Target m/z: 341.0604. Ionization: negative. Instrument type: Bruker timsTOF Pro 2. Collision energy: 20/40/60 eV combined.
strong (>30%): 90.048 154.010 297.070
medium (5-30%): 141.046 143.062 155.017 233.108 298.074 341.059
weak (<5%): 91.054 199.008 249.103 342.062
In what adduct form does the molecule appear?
[M-H]-
Formula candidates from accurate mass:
C10H19F4O4PS (-0.3 ppm), C17H14N2O4S (+0.7 ppm), C12H14F4N2O3S (+4.5 ppm), C12H20FO6PS (-7.4 ppm); 111 CHNOPSFCl formulas within 10 ppm
Empirical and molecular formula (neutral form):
C17H14N2O4S
Formula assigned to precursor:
C17H13N2O4S-
Write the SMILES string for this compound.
Cc1cc(S(=O)(=O)N2CCc3ccc(C#N)cc32)ccc1C(=O)O
